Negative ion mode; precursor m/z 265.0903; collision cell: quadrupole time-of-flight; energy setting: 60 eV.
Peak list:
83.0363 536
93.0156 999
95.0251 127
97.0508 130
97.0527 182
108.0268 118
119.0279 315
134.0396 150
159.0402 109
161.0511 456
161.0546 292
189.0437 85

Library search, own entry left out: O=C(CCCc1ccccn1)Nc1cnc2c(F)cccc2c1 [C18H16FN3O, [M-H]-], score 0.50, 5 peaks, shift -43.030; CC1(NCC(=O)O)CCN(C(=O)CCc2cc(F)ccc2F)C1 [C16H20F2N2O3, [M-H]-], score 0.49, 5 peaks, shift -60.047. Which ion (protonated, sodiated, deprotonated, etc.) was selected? [M-H]-. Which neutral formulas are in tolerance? C12H12F2N4O (-1.3 ppm), C15H11FN4 (+3.0 ppm), C11H16F2O5 (+3.7 ppm), C9H13F3N4O2 (-5.6 ppm), C10H14N6OS (+9.8 ppm); 22 CHNOPSFCl formulas within 10 ppm. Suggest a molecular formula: C12H12F2N4O. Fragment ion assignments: 134.0396 C8H5FN-, 97.0508 C3H5N4-, 83.0363 C2H3N4-. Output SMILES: c1cc(F)c(CCC(=O)Nc2nncn2C)cc1F.
